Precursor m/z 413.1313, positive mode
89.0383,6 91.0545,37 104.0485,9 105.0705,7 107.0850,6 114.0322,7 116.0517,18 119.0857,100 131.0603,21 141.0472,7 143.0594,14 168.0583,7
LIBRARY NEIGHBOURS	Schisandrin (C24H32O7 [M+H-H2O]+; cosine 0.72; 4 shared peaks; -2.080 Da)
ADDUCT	[M+Na]+
CANDIDATE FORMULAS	C11H26N4O9S (+0.1 ppm), C20H23FN2O3S (+1.9 ppm), C17H21F3N2O5 (+4.7 ppm), C11H22F3N6O4P (+7.3 ppm); 137 CHNOPSFCl formulas within 10 ppm
FORMULA	C20H23FN2O3S
FRAGMENTS	119.0857 C9H11+; 107.0850 C8H11+; 104.0485 C7H6N+; 91.0545 C7H7+; 89.0383 C7H5+
SMILES	CS(=O)(=O)Nc1ccc(F)cc1C(=O)N1CCC(Cc2ccccc2)CC1
NAME	N-[2-(4-benzylpiperidine-1-carbonyl)-4-fluorophenyl]methanesulfonamide
INSTRUMENT	Bruker timsTOF Pro 2
COLLISION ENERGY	60 eV
CCS	197.6
